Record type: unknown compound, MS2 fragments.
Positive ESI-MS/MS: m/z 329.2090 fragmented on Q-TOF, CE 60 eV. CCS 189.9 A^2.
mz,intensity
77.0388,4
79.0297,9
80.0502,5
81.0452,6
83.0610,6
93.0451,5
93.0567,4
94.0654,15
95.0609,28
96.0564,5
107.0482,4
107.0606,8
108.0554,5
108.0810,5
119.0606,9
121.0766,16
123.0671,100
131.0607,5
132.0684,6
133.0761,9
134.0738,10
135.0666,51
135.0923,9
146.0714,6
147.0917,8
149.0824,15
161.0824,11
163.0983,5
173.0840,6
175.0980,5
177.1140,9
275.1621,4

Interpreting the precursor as [M+H]+ gives M = 329.2090 - 1.0073, i.e. 328.2017 Da.
Only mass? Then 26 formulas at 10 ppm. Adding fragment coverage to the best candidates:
C17H24N6O +1.7 ppm, 94%
C14H25FN6O2 -1.8 ppm, 88%
C15H29N4O2P -3.3 ppm, 88%
C14H28N6OS -8.6 ppm, 84%
We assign C17H24N6O, which fits the MS/MS peaks best (+1.7 ppm; RDBE = 9).
How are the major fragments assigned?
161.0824 C8H9N4+, loss of C9H16N2O
149.0824 C7H9N4+, loss of C10H16N2O
135.0666 C6H7N4+, loss of C11H18N2O
123.0671 C5H7N4+, loss of C12H18N2O
121.0766 C7H9N2+, loss of C10H16N4O
95.0609 C5H7N2+, loss of C12H18N4O
94.0654 C6H8N+, loss of C11H17N5O
Pieces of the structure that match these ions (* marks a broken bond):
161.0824 *N(*)c1cc(NCC2CC2)ncn1
95.0609 *C(*)c1cnn(C)c1
It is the C17H24N6O compound drawn as Cn1cc(C2CN(c3cc(NCC4CC4)ncn3)CC2CO)cn1.
